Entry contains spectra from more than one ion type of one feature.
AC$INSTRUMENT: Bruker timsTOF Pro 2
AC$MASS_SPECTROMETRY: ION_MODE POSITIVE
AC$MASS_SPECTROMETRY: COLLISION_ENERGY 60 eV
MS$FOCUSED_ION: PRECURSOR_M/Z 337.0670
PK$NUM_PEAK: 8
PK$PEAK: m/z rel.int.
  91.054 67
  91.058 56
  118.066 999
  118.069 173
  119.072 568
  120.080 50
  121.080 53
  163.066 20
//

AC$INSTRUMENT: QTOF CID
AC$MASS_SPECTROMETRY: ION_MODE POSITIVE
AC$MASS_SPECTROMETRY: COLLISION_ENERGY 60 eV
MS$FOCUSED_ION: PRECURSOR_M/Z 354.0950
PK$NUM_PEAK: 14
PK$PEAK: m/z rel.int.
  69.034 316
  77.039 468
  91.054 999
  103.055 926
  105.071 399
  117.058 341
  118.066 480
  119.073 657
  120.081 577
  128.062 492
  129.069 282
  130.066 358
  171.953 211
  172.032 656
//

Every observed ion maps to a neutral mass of 336.0597 from 337.0670 as [M+H]+; 336.0612 from 354.0950 as [M+NH4]+.
FORMULA	C15H16N2O3S2
FRAGMENTS	from the [M+NH4]+ precursor, 120.081 C8H10N+; 119.073 C8H9N+; 118.066 C8H8N+; 103.055 C8H7+; 91.054 C7H7+
SMILES	CC(=O)NCc1ccc(S(=O)(=O)N2CCc3ccccc32)s1
